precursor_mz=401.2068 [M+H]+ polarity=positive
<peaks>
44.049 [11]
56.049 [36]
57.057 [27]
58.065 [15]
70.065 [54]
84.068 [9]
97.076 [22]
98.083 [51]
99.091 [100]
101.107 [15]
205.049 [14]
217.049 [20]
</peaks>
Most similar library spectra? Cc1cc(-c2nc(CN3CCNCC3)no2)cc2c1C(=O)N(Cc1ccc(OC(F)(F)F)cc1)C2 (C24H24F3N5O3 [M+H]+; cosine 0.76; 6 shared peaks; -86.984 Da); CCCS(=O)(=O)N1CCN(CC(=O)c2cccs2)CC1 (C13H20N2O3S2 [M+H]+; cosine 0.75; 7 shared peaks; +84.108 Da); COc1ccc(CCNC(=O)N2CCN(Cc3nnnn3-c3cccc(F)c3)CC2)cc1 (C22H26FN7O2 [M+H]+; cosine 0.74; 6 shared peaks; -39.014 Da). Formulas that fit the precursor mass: C22H28N2O5 (-0.7 ppm), C19H29FN2O6 (-3.6 ppm), C16H33ClN2O7 (+4.7 ppm); 42 CHNOPSFCl formulas within 5 ppm. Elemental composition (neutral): C22H28N2O5. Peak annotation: 99.091 C5H11N2+, 98.083 C5H10N2+, 70.065 C4H8N+. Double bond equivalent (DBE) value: 10. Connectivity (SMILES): Cc1cc(=O)oc2c3c(cc(OCC(=O)N4CCN(C)CC4)c12)OC(C)(C)CC3. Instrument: Orbitrap ID-X. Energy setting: NCE 60.
